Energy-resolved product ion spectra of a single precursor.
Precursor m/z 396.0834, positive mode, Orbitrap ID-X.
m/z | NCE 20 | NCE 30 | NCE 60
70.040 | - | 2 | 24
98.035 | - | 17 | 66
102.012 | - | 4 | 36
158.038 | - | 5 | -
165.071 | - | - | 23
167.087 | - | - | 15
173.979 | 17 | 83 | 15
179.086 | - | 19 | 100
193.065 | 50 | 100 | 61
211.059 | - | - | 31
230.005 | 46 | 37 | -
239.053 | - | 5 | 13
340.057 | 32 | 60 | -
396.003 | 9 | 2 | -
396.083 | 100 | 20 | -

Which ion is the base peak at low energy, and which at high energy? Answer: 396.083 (C20H18N3O2S2+) and 179.086 (C14H11+), respectively.
Fragmented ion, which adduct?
[M+H]+
State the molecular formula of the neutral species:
C20H17N3O2S2
Top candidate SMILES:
CCC(=O)Nc1nnc(SCC(=O)c2ccc3c(c2)Cc2ccccc2-3)s1
